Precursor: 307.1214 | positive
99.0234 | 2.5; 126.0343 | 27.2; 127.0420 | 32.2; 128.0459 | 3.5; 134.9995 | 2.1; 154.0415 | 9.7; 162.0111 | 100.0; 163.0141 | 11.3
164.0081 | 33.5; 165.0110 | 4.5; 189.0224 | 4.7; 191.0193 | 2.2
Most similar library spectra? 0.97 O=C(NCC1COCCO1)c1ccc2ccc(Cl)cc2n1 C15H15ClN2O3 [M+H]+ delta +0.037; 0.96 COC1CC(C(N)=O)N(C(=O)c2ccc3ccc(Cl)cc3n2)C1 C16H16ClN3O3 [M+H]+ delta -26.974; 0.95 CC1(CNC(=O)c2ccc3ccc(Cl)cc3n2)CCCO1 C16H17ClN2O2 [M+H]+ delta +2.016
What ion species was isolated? [M+H]+
Write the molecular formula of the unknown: C16H19ClN2O2
Exercise: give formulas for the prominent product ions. 189.0224 C10H6ClN2+; 162.0111 C9H5ClN+; 127.0420 C9H5N+; 126.0343 C9H4N+
Compute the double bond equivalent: 8
Candidate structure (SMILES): CC(C)CC(CO)NC(=O)c1cc(Cl)c2ccccc2n1
Instrument: Bruker timsTOF Pro 2
Energy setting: 60 eV
Collision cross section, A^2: 175.7
